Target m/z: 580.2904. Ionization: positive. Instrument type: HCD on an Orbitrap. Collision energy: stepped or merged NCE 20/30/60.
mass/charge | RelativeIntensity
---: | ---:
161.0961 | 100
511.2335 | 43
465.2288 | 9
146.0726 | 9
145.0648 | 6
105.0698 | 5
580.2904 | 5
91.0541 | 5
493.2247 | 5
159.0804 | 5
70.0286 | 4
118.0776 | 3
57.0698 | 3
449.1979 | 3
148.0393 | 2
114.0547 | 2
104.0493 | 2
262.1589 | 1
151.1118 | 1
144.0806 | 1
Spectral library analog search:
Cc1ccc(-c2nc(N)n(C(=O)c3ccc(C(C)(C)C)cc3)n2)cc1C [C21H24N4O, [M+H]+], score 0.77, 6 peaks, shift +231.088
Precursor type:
[M+H]+
Anyone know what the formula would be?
C34H37N5O4
Structurally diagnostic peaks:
57.0698 = butyl cation
Functional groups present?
amide; aniline nitrogen; benzene ring; morpholine
Enter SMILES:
Cc1c(NC(=O)c2ccc(C(C)(C)C)cc2)cccc1-c1cn(C)c(=O)c(Nc2ccc(C(=O)N3CCOCC3)cc2)n1
